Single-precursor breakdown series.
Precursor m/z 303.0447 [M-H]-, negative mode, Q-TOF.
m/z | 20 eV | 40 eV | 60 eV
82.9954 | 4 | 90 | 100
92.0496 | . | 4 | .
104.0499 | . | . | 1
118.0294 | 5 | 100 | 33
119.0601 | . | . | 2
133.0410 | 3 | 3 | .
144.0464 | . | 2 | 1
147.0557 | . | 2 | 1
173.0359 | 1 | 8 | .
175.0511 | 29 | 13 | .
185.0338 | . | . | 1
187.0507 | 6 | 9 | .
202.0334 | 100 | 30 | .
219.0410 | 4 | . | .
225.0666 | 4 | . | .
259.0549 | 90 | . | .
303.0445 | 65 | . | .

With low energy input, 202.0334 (C11H8NOS-) is the prominent product ion; with high energy input, 82.9954 (C4H3S-) is.
Fragments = 259.0549 C13H11N2O2S-; 202.0334 C11H8NOS-; 175.0511 C9H7N2O2-; 118.0294 C7H4NO-; 82.9954 C4H3S-
Formula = C14H12N2O4S
Smiles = O=C(O)CNC(=O)c1ccc(NC(=O)c2cccs2)cc1
